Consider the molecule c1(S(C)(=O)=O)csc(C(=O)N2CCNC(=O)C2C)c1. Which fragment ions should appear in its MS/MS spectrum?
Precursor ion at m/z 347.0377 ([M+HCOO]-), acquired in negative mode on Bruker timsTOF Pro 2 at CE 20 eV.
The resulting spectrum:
Intense, >30%	139.052; 301.033
Moderate, 5-30%	160.975
Faint, <5%	197.041
Ion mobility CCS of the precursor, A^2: 174.6
